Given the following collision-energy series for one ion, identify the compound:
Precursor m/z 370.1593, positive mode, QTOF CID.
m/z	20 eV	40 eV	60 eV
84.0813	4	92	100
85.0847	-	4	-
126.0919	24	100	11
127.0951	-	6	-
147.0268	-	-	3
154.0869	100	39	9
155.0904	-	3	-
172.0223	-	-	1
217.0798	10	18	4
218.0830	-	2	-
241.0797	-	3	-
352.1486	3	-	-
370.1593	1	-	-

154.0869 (C8H12NO2+) rules the low-energy spectrum, and 84.0813 (C5H10N+) rules the high-energy one.
ADDUCT: [M+H]+
FORMULA: C20H23N3O2S
SMILES: C1CCCC(C(=O)Nc2nc(-c3ccc4c(c3)CCC4)cs2)N1C(C)=O
